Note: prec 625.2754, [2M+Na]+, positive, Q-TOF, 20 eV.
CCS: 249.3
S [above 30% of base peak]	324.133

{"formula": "C16H19N3O3", "fragments": "324.133 C16H19N3NaO3+"}
